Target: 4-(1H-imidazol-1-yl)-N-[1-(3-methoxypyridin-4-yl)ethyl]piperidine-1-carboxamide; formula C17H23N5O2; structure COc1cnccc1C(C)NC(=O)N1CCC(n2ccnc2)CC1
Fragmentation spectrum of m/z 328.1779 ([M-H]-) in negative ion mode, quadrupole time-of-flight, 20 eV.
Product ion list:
strong (>30%): 145.0411 [C8H5N2O-] 177.0675 [C9H9N2O2-] 328.1779 [C17H22N5O2-]
medium (5-30%): 108.0447 [C6H6NO-]
weak (<5%): 78.0343 [C5H4N-] 150.1054 [C8H12N3-] 151.1091 162.0427
CCS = 194.5
